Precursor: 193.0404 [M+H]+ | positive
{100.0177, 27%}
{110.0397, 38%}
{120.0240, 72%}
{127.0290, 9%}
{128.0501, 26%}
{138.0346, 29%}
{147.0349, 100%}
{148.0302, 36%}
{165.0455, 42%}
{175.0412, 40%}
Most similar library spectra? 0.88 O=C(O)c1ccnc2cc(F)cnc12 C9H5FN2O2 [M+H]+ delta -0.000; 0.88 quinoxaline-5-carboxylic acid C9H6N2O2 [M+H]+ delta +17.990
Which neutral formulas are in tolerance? C9H5FN2O2 (-2.0 ppm), C4H6ClFN6 (+2.5 ppm), C12H4N2O (+4.0 ppm), C10H9O2P (-4.6 ppm)
What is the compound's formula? C9H5FN2O2
Ion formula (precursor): C9H6FN2O2+
Major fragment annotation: 165.0455 C8H6FN2O+; 147.0349 C8H4FN2+; 127.0290 C8H3N2+
RDB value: 8
Structure, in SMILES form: O=C(O)c1cc(F)cc2nccnc12
What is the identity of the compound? 7-fluoroquinoxaline-5-carboxylic acid
Which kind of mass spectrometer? Orbitrap ID-X
CE: NCE 60%
